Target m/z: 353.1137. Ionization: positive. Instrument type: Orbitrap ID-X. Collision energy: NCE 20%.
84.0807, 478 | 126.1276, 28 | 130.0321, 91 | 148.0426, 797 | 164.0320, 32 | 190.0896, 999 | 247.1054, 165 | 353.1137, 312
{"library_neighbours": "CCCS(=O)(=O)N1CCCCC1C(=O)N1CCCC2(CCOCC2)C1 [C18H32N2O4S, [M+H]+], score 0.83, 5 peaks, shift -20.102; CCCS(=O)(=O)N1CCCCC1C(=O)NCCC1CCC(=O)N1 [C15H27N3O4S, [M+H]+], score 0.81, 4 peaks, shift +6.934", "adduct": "[M+H]+", "formula": "C14H19F3N2O3S", "rdbe": "5", "groups": "sulfonamide, pyridine, pyrrolidine, trifluoromethyl", "smiles": "S(=O)(=O)(C(C)C)N1CCC(COc2cccc(C(F)(F)F)n2)C1"}
